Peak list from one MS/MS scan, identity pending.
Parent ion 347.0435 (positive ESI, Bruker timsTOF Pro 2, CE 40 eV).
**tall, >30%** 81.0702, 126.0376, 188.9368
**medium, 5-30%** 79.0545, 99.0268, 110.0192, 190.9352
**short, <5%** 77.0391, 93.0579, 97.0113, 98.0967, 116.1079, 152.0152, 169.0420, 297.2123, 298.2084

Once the [M+H]+ adduct is accounted for, M = 347.0435 - 1.0073 = 346.0362 Da.
Elemental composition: C13H19BrN2O2S, +3.4 ppm, RDBE 5.
Fragment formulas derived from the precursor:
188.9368 C6H6BrS+, loss of C7H14N2O2
126.0376 C6H8NS+, loss of C7H12BrNO2
110.0192 C6H6S+, loss of C7H14BrN2O2
81.0702 C6H9+, loss of C7H11BrN2O2S
79.0545 C6H7+, loss of C7H13BrN2O2S
Structural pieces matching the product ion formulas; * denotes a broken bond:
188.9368 *CCc1ccc(Br)s1
126.0376 *NCCc1ccc(*)s1
110.0192 *CCc1ccc(*)s1
81.0702 *CCC1(*)CCC1
Everything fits O=C(NCCc1ccc(Br)s1)NC1(CCO)CCC1, a C13H19BrN2O2S molecule.
